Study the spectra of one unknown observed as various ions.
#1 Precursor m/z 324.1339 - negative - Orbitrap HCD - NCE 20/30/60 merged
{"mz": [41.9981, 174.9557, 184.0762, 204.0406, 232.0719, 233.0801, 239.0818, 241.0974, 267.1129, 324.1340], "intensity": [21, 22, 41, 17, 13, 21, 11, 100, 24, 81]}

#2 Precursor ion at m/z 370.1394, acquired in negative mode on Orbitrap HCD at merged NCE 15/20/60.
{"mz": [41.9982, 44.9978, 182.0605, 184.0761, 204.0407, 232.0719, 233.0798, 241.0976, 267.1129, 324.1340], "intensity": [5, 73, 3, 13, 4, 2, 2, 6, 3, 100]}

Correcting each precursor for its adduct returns 325.1412 from 324.1339 as [M-H]-; 325.1412 from 370.1394 as [M+HCOO]-.
{"formula": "C18H19N3O3", "fragments": "from the [M-H]- precursor, 267.1129 C16H15N2O2-; 241.0974 C14H13N2O2-; 233.0801 C11H11N3O3-; 184.0762 C12H10NO-; 41.9981 CNO-", "class": "Pyridinecarboxylic acids and derivatives", "smiles": "CNC(=O)c1cc(C(=O)NC2CC2)cn(Cc2ccccc2)c1=O"}
